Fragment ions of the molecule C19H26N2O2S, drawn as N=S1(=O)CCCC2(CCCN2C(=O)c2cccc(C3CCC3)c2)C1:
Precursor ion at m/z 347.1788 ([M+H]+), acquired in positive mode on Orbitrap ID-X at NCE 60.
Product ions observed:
# +++, 30-100%
254.1540 [C17H20NO+], 240.1383 [C16H18NO+], 212.1071 [C14H14NO+], 159.0804 [C11H11O+], 131.0491 [C9H7O+]
# ++, 5-30%
185.1199 [C13H15N+], 185.0836 [C12H11NO+], 130.0777 [C10H10+]
